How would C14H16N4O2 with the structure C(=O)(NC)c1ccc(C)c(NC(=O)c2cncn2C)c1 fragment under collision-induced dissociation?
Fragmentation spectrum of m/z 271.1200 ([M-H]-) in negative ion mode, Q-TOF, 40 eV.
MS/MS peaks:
253.1100	32	C14H13N4O-
196.0877	82	C12H10N3-
189.0675	214	C10H9N2O2-
181.0638	23
132.0457	999	C8H6NO-
81.0461	514	C4H5N2-
CCS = 167.4
